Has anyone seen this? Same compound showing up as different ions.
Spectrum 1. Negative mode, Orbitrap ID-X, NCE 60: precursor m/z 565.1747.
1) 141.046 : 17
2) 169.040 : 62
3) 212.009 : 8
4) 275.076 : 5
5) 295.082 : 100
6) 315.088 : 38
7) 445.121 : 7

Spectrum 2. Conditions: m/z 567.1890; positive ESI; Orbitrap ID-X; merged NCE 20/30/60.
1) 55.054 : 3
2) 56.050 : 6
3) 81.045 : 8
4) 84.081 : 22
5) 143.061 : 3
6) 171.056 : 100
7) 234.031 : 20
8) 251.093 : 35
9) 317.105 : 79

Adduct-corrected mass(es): 566.1820 from 565.1747 as [M-H]-, 566.1817 from 567.1890 as [M+H]+.
1. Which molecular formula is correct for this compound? C27H25F3N8OS
2. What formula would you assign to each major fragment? from the [M+H]+ precursor, 317.105 C13H16F3N4S+, 251.093 C14H11N4O+, 234.031 C8H7F3N3S+, 171.056 C10H7N2O+, 84.081 C5H10N+
3. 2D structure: c1c(CN2CCC(Nc3ncnc4sc(CC(F)(F)F)cc34)CC2)c(O)cc2c1cc(C#N)n2Cc1cn[nH]c1
